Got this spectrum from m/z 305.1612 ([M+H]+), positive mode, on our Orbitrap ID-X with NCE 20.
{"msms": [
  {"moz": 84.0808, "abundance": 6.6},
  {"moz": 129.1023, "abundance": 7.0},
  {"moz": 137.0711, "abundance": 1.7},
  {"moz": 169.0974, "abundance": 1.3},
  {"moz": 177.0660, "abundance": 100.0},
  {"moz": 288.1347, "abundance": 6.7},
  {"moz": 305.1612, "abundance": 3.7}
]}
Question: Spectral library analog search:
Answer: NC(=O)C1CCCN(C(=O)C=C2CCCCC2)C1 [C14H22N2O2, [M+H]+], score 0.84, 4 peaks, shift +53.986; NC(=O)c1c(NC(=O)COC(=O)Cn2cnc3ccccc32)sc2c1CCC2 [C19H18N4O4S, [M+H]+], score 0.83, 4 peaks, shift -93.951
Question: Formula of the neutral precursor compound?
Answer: C15H20N4O3
Question: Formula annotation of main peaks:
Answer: 288.1347 C15H18N3O3+, 177.0660 C9H9N2O2+, 129.1023 C6H13N2O+, 84.0808 C5H10N+
Question: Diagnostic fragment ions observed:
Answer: 84.0808 = tetrahydropyridinium (piperidine type)
Question: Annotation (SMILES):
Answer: n1cn(CC(=O)N2CCCCC2C(N)=O)c(=O)c2c1CCC2
